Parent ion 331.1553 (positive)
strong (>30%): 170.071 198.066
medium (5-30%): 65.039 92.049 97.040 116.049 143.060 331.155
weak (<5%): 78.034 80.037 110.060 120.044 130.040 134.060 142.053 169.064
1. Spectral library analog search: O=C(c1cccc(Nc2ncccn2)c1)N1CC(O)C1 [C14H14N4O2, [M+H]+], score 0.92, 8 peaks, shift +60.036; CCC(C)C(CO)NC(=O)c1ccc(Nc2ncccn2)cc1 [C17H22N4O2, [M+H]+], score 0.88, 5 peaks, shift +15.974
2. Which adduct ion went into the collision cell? [M+H-H2O]+
3. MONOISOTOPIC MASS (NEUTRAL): 348.1586
4. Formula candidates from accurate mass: C20H20N4O2 (-0.1 ppm), C12H24N6O4S (+1.8 ppm), C15H21ClN8 (+2.3 ppm), C17H26F2O3S (+4.4 ppm), C15H28F4S2 (+5.0 ppm); 32 CHNOPSFCl formulas within 5 ppm
5. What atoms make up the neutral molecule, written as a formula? C20H20N4O2
6. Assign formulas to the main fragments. 198.066 C11H8N3O+, 170.071 C10H8N3+, 169.064 C10H7N3+, 143.060 C9H7N2+, 142.053 C9H6N2+, 116.049 C8H6N+, 92.049 C6H6N+
7. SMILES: c1cc(Nc2ncccn2)ccc1C(=O)NC(C)C(O)c1ccccc1
8. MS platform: Orbitrap ID-X, MSn scans merged into one pseudo-MS2
9. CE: NCE 20/30/40/60 merged
